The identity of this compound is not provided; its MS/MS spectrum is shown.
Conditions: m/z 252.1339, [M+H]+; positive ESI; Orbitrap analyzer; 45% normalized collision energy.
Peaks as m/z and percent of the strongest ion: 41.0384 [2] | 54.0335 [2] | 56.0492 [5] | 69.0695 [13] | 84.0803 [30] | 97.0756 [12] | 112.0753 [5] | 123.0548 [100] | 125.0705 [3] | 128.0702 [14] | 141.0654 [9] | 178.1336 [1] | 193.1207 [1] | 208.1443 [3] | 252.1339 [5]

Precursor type [M+H]+; M(neutral) = 252.1339 - 1.0073 = 251.1266 Da.
Within 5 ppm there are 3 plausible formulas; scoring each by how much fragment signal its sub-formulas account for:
C10H19F2N3S -0.6 ppm, 32%
C12H17N3O3 -1.5 ppm, 98%
C7H18ClN7O +1.9 ppm, 35%
Alternative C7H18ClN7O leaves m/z 178.1336 unexplained; C12H17N3O3 annotates it as C10H16N3+.
The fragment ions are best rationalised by C12H17N3O3 (delta -1.5 ppm, RDBE 6).
Assigned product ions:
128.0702 C6H10NO2+, loss of C6H8N2O
123.0548 C6H7N2O+, loss of C6H11NO2
112.0753 C6H10NO+, loss of C6H8N2O2
97.0756 C5H9N2+, loss of C7H9NO3
84.0803 C5H10N+, loss of C7H8N2O3; tetrahydropyridinium (piperidine type)
69.0695 C5H9+, loss of C7H9N3O3
56.0492 C3H6N+, loss of C9H12N2O3
Substructures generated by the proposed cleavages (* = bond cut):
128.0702 *N1CCCCC1C(=O)O
123.0548 *C(=O)c1cc(C)nn1C
97.0756 *c1cc(C)nn1C
84.0803 *C1CCCCN1*
Record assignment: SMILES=Cc1cc(C(=O)N2CCCCC2C(=O)O)n(C)n1; formula=C12H17N3O3
